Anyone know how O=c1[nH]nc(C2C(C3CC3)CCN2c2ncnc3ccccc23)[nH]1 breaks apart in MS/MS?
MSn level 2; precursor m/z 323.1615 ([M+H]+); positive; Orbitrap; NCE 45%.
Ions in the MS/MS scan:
| # | m/z | intensidad | asignación |
| :--- | :--- | :--- | :--- |
| 1 | 79.054 | 3.1 | C6H7+ |
| 2 | 86.035 | 3.1 | C2H4N3O+ |
| 3 | 91.054 | 3.0 | C7H7+ |
| 4 | 93.070 | 7.5 | C7H9+ |
| 5 | 98.035 | 3.3 | C3H4N3O+ |
| 6 | 112.050 | 2.8 | C4H6N3O+ |
| 7 | 129.045 | 3.0 | C8H5N2+ |
| 8 | 131.060 | 7.7 | C8H7N2+ |
| 9 | 136.051 | 5.2 | C6H6N3O+ |
| 10 | 146.071 | 54.2 | C8H8N3+ |
| 11 | 150.066 | 4.4 | C7H8N3O+ |
| 12 | 158.071 | 100.0 | C9H8N3+ |
| 13 | 172.087 | 5.3 | C10H10N3+ |
| 14 | 178.098 | 13.0 | C9H12N3O+ |
| 15 | 238.134 | 4.2 | C15H16N3+ |
| 16 | 323.161 | 11.1 | C17H19N6O+ |
